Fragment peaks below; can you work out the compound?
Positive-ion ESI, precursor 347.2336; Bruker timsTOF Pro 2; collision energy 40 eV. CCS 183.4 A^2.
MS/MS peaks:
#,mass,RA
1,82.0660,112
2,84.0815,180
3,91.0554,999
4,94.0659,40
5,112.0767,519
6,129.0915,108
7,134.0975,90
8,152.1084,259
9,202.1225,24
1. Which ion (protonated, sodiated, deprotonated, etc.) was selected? [M+H]+
2. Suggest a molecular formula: C20H30N2O3
3. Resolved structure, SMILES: CC(C)(C)C(=O)N1CCC(C(=O)N(CCO)Cc2ccccc2)CC1
